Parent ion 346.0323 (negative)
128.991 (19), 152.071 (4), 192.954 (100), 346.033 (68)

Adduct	[M-H]-
Formula	C14H15ClFNO4S
Fragments	192.954 C6H3ClFO2S-; 152.071 C8H10NO2-; 128.991 C6H3ClF-
Rdbe	7
Smiles	C1CCC2CN(S(=O)(=O)c3ccc(F)cc3Cl)C(C(=O)O)C12
Instrument	Bruker timsTOF Pro 2
Collision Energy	20 eV
Ccs	171.6
